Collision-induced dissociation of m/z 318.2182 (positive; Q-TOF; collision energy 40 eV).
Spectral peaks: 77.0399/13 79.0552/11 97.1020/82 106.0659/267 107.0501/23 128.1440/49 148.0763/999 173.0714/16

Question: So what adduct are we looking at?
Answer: [M+H]+
Question: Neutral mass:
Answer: 317.2103
Question: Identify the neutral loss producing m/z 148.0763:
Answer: C9H18N2O
Question: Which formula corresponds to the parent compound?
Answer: C18H27N3O2
Question: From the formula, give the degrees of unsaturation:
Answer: 7
Question: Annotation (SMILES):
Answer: c1(NC(C)=O)cccc(CNC(=O)N(C)C2CCCCCC2)c1
Question: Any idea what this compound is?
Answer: N-[3-({[cycloheptyl(methyl)carbamoyl]amino}methyl)phenyl]acetamide
